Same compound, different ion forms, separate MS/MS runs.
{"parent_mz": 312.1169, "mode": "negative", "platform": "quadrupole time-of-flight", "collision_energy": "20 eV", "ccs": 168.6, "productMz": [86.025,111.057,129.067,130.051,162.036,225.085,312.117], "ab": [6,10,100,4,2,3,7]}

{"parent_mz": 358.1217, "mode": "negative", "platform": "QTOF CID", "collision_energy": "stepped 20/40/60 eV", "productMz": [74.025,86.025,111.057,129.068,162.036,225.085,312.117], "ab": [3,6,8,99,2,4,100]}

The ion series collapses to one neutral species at 313.1242 from 312.1169 as [M-H]-; 313.1235 from 358.1217 as [M+HCOO]-.
Anyone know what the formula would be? C14H17F2N3O3. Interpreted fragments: from the [M-H]- precursor, 225.085 C11H11F2N2O-; 129.067 C5H9N2O2-; 111.057 C5H7N2O-; 86.025 C3H4NO2-. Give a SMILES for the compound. CC(NC(=O)N1CCOC(C(N)=O)C1)c1cccc(F)c1F. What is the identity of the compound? N4-[1-(2,3-difluorophenyl)ethyl]morpholine-2,4-dicarboxamide.
